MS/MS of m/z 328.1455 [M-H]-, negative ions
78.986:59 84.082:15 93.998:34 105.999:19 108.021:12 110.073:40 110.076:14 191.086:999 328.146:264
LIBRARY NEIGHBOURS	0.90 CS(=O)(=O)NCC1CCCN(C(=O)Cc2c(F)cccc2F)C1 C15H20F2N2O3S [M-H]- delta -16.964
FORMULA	C13H23N5O3S
FRAGMENTS	191.086 C7H15N2O2S-; 110.073 C5H8N3-; 93.998 CH4NO2S-; 78.986 CH3O2S-
SMILES	CCn1cc(NC(=O)N(C)C2CCN(S(C)(=O)=O)CC2)cn1
INSTRUMENT	Bruker timsTOF Pro 2
COLLISION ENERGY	20 eV
CCS	182.7
